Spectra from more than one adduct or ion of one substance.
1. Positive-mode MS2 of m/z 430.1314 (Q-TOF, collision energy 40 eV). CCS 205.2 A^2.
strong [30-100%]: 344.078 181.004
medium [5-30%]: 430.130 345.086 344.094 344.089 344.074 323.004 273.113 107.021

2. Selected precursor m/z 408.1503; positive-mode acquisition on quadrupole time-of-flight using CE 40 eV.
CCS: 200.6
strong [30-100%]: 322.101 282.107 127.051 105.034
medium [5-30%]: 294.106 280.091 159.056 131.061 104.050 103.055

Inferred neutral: 407.1422 from 430.1314 as [M+Na]+; 407.1430 from 408.1503 as [M+H]+
formula	C21H21N5O2S
fragments	from the [M+Na]+ precursor, 344.094 C17H15N5NaS+, 181.004 C5H6N2NaO2S+, 107.021 C3H4N2NaO+
smiles	Cc1ccc(-n2c(SCC(=O)N3CCNC3=O)nnc2-c2ccccc2)cc1C
